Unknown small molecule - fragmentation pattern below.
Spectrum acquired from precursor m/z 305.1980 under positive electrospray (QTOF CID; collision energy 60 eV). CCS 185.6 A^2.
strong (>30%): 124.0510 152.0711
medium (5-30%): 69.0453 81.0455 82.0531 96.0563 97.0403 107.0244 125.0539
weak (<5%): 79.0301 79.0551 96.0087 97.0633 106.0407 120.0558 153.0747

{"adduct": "[M+H]+", "neutral_mass": "304.1899", "formula": "C16H24N4O2", "name": "N-[1-(butan-2-yl)-5-methyl-1H-pyrazol-4-yl]-5-tert-butyl-1,2-oxazole-3-carboxamide", "smiles": "CCC(C)n1ncc(NC(=O)c2cc(C(C)(C)C)on2)c1C"}
